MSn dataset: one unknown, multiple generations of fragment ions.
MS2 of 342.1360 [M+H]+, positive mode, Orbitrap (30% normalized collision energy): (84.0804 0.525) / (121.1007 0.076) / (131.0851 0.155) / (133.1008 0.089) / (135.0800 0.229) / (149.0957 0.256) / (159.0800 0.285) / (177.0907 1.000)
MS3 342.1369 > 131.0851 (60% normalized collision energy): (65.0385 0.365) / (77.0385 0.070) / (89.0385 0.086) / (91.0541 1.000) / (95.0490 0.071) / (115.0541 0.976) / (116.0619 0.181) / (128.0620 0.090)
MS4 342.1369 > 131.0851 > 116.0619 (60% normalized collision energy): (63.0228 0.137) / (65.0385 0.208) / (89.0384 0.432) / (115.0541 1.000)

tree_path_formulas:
C16H24NO5S+ -(C6H13NO5S)-> C10H11+ -(CH3)-> C9H8+
Composition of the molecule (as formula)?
C16H23NO5S
Structure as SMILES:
Cc1cc(C)c(S(=O)(=O)N(C)C2CCOC2)c(C)c1CC(=O)O
